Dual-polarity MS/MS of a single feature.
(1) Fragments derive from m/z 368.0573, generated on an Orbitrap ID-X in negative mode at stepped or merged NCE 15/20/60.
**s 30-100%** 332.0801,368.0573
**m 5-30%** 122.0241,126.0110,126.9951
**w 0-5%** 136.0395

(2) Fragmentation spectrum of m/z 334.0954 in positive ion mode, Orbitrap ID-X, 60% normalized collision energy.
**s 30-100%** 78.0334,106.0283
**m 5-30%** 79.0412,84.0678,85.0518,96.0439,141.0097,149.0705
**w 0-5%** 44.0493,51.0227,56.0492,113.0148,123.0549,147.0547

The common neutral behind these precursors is 333.0879 from 368.0573 as [M+Cl]-, 333.0881 from 334.0954 as [M+H]+.
1. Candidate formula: C16H16ClN3O3
2. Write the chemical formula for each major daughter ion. from the [M+H]+ precursor, 149.0705 C8H9N2O+; 106.0283 C6H4NO+; 85.0518 C4H7NO+; 84.0678 C4H8N2+; 78.0334 C5H4N+
3. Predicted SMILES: O=C(COc1ccccc1Cl)NCCNC(=O)c1cccnc1
